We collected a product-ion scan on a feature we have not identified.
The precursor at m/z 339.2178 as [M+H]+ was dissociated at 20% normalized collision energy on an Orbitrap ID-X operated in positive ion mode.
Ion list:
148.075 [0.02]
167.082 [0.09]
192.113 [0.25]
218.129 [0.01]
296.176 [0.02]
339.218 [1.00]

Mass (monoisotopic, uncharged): 338.2107. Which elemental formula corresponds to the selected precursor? C20H27N4O+. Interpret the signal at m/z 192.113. C10H14N3O+. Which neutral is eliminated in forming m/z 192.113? C10H13N. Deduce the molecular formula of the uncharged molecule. C20H26N4O. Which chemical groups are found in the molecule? amide; aniline nitrogen; benzene ring; piperazine; imidazole. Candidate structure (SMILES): C1CN(C(=O)c2cn3c(n2)CCCC3)CCN1c1cccc(C)c1C. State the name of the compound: 1-(2,3-DIMETHYLPHENYL)-4-{5H,6H,7H,8H-IMIDAZO[1,2-A]PYRIDINE-2-CARBONYL}PIPERAZINE.
